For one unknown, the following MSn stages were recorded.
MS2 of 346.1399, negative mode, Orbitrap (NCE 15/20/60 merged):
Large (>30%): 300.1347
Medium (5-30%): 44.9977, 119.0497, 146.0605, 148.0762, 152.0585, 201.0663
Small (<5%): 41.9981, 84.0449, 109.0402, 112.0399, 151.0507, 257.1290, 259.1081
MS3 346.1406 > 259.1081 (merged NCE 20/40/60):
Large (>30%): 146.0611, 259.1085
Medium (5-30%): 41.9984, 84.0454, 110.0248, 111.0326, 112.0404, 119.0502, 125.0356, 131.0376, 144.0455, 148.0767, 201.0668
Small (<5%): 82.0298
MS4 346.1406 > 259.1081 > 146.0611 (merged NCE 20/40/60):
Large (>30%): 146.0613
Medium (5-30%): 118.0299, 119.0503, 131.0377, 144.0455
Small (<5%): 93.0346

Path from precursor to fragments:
C17H20N3O5- -(C3H5NO2)-> C14H15N2O3- -(C5H7NO2)-> C9H8NO-
1. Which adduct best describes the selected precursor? [M+HCOO]-
2. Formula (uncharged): C16H19N3O3
3. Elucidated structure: CCc1onc(C)c1NC(=O)N1CCc2ccc(O)cc2C1
